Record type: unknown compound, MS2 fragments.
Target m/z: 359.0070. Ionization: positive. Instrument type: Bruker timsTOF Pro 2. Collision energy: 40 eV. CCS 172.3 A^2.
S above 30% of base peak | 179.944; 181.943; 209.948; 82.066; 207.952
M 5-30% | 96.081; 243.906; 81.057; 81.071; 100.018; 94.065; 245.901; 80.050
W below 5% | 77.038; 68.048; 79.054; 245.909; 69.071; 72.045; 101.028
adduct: [M+H]+
formula: C13H15BrN2O3S
name: 3-bromo-5-{[(3S,4S)-3-(hydroxymethyl)-4-methylpyrrolidin-1-yl]sulfonyl}benzonitrile
smiles: CC1CN(S(=O)(=O)c2cc(Br)cc(C#N)c2)CC1CO
